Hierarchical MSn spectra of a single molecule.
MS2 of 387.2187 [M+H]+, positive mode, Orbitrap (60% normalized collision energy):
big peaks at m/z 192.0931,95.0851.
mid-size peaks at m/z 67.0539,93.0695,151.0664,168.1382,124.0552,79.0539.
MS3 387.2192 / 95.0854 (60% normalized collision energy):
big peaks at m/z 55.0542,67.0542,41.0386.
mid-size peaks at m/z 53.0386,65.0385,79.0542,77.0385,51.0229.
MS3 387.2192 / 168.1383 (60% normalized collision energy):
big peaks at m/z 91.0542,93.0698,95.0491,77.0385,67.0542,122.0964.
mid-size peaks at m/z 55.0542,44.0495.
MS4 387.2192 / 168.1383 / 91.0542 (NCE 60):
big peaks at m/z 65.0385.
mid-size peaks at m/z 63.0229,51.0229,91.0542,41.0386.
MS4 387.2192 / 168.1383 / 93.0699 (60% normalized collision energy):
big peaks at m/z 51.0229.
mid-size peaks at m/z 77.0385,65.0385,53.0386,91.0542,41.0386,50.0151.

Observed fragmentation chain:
C21H28FN4O2+, minus C14H17FN4O2 gives C7H11+
C21H28FN4O2+, minus C11H10FN3O gives C10H18NO+, minus C3H11NO gives C7H7+
C21H28FN4O2+, minus C11H10FN3O gives C10H18NO+, minus C3H9NO gives C7H9+
1. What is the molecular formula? C21H27FN4O2
2. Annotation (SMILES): Cc1cc(NC(=O)CNC2CCCC23CCOCC3)n(-c2ccc(F)cc2)n1
